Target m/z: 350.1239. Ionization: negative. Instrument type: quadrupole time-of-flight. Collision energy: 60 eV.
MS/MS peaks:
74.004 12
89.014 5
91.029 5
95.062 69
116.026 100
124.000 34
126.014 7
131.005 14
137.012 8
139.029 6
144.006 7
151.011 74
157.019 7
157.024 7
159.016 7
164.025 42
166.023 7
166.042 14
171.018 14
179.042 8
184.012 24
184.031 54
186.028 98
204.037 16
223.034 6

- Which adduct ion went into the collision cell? [M-H]-
- Candidate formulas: C16H16F3N5O (+1.4 ppm), C17H21NO7 (-1.8 ppm), C15H21ClF3N3O (-3.8 ppm); 66 CHNOPSFCl formulas within 10 ppm
- What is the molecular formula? C16H16F3N5O
- Annotation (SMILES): c1(C2OCCC2Nc2nc(C(F)(F)F)ccc2C#N)cn(C)nc1C
- Name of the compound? 2-{[(2R,3S)-2-(1,3-dimethyl-1H-pyrazol-4-yl)oxolan-3-yl]amino}-6-(trifluoromethyl)pyridine-3-carbonitrile
